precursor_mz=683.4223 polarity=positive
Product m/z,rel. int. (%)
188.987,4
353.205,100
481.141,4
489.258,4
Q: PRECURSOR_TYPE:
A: [2M+Na]+
Q: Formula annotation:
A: C17H26N6O
Q: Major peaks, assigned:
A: 353.205 C17H26N6NaO+
Q: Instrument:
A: Bruker timsTOF Pro 2
Q: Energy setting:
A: 60 eV
Q: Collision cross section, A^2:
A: 273.1
